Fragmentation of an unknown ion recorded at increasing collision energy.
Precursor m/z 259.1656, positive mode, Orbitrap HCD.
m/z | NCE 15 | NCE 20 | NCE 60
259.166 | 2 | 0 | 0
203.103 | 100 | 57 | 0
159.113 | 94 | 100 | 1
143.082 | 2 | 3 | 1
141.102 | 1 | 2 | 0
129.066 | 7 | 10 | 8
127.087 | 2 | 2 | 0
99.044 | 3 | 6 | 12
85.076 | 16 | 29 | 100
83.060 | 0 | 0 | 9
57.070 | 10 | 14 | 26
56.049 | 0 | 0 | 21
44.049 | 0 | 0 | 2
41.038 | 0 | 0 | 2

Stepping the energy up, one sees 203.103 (C8H15N2O4+) lose its lead to 85.076 (C4H9N2+).
{"adduct": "[M+H]+", "fragments": "203.103 C8H15N2O4+, 159.113 C7H15N2O2+, 129.066 C5H9N2O2+, 99.044 C5H7O2+, 85.076 C4H9N2+, 57.070 C4H9+, 56.049 C3H6N+", "formula": "C12H22N2O4", "smiles": "COC(=O)CC1CN(C(=O)OC(C)(C)C)CCN1"}
